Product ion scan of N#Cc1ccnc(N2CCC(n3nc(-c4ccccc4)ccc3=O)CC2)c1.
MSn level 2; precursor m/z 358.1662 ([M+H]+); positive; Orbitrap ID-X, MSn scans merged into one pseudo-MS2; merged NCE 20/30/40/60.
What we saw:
BIG PEAKS [>30%] at m/z 132.055 [C7H6N3+],186.103 [C11H12N3+],358.166 [C21H20N5O+],76.018 [C5H2N+],121.040 [C6H5N2O+].
MID-SIZE PEAKS [5-30%] at m/z 103.029 [C6H3N2+],173.071 [C10H9N2O+],105.045 [C6H5N2+],158.071 [C9H8N3+],75.010 [C5HN+],77.038 [C6H5+],95.049.
